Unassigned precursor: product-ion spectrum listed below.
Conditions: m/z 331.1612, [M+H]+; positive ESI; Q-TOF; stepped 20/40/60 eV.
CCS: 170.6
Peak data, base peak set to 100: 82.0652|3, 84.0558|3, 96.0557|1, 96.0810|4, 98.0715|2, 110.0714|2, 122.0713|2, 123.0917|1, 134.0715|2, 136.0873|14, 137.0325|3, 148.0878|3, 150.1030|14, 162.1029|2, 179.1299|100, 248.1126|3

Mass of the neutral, [M+H]+ basis: 331.1612 - 1.0073 = 330.1539 Da
Against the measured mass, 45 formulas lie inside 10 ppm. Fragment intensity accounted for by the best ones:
C13H22N4O6 0.0 ppm, 100%
C14H26N4OS2 -2.7 ppm, 100%
C12H17F3N8 +3.3 ppm, 100%
C14H18N8O2 -4.1 ppm, 100%
C16H21F3N2O2 -4.8 ppm, 100%
Both C12H17F3N8 and C13H22N4O6 account for the product ions equally. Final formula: C12H17F3N8 (+3.3 ppm, RDBE 7).
Fragment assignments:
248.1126 C9H13F3N5+, loss of C3H5N3
179.1299 C9H15N4+, loss of C3H3F3N4
150.1030 C8H12N3+, loss of C4H6F3N5
136.0873 C7H10N3+, loss of C5H8F3N5
96.0810 C6H10N+, loss of C6H8F3N7
The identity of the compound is Cc1nc(C2CCCCN2Cc2nnnn2CC(F)(F)F)n[nH]1, formula C12H17F3N8.
